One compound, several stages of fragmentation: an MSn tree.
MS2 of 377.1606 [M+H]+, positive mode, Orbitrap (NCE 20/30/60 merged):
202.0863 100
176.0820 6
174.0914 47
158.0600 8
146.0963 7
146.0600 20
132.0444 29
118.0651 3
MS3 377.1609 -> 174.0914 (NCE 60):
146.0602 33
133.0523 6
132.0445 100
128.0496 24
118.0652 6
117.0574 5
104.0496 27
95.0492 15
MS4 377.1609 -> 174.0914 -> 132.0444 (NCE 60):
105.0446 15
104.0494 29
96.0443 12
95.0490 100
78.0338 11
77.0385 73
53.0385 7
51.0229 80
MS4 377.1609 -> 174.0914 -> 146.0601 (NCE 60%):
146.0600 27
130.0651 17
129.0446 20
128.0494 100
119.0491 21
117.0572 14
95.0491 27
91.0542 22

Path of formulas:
C21H21N4O3+ -(C10H9N3O2)-> C11H12NO+ -(C3H6)-> C8H6NO+
C21H21N4O3+ -(C10H9N3O2)-> C11H12NO+ -(C2H4)-> C9H8NO+
Molecular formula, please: C21H20N4O3
Translate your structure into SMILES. O=C(CCC1Cc2ccccc2NC1=O)Nc1c(-c2ccccc2)[nH][nH]c1=O
